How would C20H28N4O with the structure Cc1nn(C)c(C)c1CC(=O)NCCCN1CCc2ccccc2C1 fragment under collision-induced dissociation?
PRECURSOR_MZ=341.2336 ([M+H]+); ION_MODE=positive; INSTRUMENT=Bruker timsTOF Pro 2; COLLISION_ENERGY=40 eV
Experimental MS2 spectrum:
- Weak (≤ 5 %): 174.127
- Medium (5–30 %): 151.087 180.114
- Strong (> 30 %): 123.092 208.145
Ion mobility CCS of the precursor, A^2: 186.0
